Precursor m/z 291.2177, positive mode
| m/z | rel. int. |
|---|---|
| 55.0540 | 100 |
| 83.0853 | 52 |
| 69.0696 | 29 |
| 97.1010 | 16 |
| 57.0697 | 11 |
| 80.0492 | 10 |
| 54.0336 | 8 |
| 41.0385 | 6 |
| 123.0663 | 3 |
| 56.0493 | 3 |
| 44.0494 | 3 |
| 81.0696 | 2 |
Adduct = [M+H]+
Neutral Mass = 290.2107
Formula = C16H26N4O
Fragments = 83.0853 C6H11+; 69.0696 C5H9+; 55.0540 C4H7+
Diagnostic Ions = 57.0697 = butyl cation
Smiles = CCC(C(=O)N1CCn2nncc2C1)C1CCC(C)CC1
Name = 2-(4-methylcyclohexyl)-1-{4H,5H,6H,7H-[1,2,3]triazolo[1,5-a]pyrazin-5-yl}butan-1-one
Instrument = Orbitrap ID-X
Collision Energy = NCE 60
